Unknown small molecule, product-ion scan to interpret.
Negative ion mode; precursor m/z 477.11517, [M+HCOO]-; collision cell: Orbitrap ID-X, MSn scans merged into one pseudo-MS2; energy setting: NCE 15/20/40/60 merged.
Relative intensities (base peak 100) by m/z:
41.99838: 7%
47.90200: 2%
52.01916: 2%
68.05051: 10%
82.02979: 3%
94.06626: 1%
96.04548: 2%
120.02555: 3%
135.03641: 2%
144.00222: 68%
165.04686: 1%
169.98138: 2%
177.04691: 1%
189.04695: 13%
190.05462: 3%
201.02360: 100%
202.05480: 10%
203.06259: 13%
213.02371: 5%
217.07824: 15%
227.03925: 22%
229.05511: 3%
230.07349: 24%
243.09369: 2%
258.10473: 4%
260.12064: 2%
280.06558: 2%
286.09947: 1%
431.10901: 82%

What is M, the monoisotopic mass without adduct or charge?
432.1165
Which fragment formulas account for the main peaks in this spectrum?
431.10901 C21H18ClF2N4O2-; 201.02360 C8H7ClFN2O-; 144.00222 C6H4ClFN-
Elemental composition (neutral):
C21H19ClF2N4O2
How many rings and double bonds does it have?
13
Detected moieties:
amide, lactam, tertiary amine, benzene ring, piperidine, aryl fluoride, aryl chloride
Give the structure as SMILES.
O=C(CN1CCC2(CC1)N=C(c1cccc(F)c1)C(=O)N2)Nc1ccc(F)c(Cl)c1
